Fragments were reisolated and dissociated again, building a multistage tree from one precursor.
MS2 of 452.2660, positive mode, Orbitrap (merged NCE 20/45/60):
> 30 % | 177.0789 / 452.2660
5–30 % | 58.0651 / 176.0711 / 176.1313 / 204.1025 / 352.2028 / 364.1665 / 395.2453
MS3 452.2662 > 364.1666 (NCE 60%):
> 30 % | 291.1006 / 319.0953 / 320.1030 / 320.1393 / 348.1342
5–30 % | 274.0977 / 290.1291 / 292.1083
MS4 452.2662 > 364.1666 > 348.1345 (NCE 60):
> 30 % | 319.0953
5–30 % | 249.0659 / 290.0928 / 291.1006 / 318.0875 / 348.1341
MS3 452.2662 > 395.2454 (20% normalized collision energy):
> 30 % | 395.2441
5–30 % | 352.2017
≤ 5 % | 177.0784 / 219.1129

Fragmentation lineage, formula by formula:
C25H34N5O3+ -(C4H12N2)-> C21H22N3O3+ -(CH4)-> C20H18N3O3+
C25H34N5O3+ -(C2H3NO)-> C23H31N4O2+
{"adduct": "[M+H]+", "formula": "C25H33N5O3", "name": "(rac)-BAY1238097", "smiles": "c1(OC)cc2c(cc1OC)C(c1ccc(N3CCN(C)CC3)cc1)=NN(C(=O)NC)C(C)C2"}
